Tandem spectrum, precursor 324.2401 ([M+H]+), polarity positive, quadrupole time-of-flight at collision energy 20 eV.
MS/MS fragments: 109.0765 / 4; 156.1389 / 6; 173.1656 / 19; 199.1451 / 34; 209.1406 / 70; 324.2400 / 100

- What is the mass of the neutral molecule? 323.2321
- What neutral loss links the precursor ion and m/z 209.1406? C6H13NO
- Write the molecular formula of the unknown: C16H29N5O2
- Rings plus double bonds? 5
- Translate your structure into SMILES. CC1CN(C(C)CNC(=O)NCCc2cnn(C)c2)CC(C)O1
